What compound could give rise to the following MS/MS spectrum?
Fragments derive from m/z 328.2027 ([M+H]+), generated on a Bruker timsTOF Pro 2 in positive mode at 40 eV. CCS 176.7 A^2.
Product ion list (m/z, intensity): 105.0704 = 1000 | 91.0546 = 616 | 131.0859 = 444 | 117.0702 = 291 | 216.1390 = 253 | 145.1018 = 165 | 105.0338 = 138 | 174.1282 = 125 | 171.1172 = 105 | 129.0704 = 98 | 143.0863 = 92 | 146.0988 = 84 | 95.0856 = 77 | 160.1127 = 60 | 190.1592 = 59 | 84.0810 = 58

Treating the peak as [M+H]+ leaves a neutral of 328.2027 - 1.0073 = 327.1954 Da.
Got 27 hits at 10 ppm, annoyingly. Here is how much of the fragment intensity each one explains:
C19H25N3O2 +2.3 ppm, 98%
C14H26ClN7 +4.9 ppm, 90%
C12H22FN9O +7.0 ppm, 98%
Parsimony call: C19H25N3O2 (+2.3 ppm, RDBE 9) beats C12H22FN9O, which covers the fragments equally but needs more heteroatom kinds.
Main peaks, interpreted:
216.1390 C14H18NO+, loss of C5H8N2O
174.1282 C12H16N+, loss of C7H10N2O2
171.1172 C13H15+, loss of C6H11N3O2
145.1018 C11H13+, loss of C8H13N3O2
131.0859 C10H11+, loss of C9H15N3O2
129.0704 C10H9+, loss of C9H17N3O2
117.0702 C9H9+, loss of C10H17N3O2
105.0704 C8H9+, loss of C11H17N3O2
91.0546 C7H7+, loss of C12H19N3O2
Pieces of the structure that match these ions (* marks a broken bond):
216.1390 *C(=O)N1CCCC(C)(c2ccccc2)CC1
174.1282 *N1CCCC(*)(c2ccccc2)CC1
171.1172 *CCCC(C)(CC*)c1ccccc1
105.0704 *C(*)(C)c1ccccc1
So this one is N-(3,5-dimethyl-1,2-oxazol-4-yl)-4-methyl-4-phenylazepane-1-carboxamide, C19H25N3O2, with SMILES Cc1noc(C)c1NC(=O)N1CCCC(C)(c2ccccc2)CC1.
